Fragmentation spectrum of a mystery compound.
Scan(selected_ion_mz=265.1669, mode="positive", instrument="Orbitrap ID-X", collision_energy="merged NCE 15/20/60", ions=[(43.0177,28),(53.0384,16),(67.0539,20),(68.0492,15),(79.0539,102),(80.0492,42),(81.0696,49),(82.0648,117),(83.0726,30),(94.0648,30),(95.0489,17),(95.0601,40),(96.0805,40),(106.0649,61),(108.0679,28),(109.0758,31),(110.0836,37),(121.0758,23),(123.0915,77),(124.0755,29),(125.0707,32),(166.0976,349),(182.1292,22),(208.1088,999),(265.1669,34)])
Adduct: [M+H]+
Neutral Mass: 264.1586
Precursor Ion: C13H21N4O2+
Formula: C13H20N4O2
Groups: urea, piperidine
Smiles: Cc1nc(CC2CCN(C(=O)NC3CC3)CC2)no1
